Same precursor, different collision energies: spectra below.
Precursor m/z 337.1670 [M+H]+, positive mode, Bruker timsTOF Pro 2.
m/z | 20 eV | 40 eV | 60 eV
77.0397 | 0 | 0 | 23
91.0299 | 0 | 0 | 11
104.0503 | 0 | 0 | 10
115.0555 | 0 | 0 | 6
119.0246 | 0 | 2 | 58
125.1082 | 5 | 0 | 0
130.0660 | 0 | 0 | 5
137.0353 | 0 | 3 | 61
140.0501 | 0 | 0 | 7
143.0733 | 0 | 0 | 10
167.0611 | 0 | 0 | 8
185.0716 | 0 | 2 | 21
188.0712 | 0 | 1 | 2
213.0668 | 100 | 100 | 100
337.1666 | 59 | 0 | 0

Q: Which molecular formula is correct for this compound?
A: C19H20N4O2
Q: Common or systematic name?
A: 4-(cyanomethyl)-N-(2-phenoxypyridin-4-yl)piperidine-1-carboxamide
Q: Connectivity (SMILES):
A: N#CCC1CCN(C(=O)Nc2ccnc(Oc3ccccc3)c2)CC1
